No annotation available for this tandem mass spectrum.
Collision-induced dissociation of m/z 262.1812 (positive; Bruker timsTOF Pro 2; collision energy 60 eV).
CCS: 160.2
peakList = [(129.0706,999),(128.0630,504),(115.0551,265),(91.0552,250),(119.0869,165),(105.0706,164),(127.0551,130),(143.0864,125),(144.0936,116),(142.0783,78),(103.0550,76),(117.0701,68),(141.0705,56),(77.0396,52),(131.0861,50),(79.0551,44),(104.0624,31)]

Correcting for [M+H]+, the parent compound comes out at 262.1812 - 1.0073 = 261.1739 Da.
With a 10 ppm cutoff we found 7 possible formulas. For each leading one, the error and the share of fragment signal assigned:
C16H23NO2 +4.0 ppm, 94%
C11H21F2N5 -9.9 ppm, 24%
C9H20FN7O +9.9 ppm, 74%
Going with C16H23NO2 here - most fragments fit it, +4.0 ppm off, RDBE 6.
How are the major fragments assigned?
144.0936 C11H12+, loss of C5H12NO2
143.0864 C11H11+, loss of C5H13NO2
129.0706 C10H9+, loss of C6H15NO2
128.0630 C10H8+, loss of C6H16NO2
127.0551 C10H7+, loss of C6H17NO2
119.0869 C9H11+, loss of C7H13NO2
115.0551 C9H7+, loss of C7H17NO2
105.0706 C8H9+, loss of C8H15NO2
91.0552 C7H7+, loss of C9H17NO2; benzyl/tropylium
Fragment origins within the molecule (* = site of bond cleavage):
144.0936 *CCC(*)c1cccc(C)c1C
143.0864 *CCC(*)c1cccc(C)c1C
129.0706 *CC(*)c1cccc(C)c1C
119.0869 *C(*)c1cccc(C)c1C
The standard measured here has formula C16H23NO2 and structure Cc1cccc(C2CCCN2CCCC(=O)O)c1C.
Configuration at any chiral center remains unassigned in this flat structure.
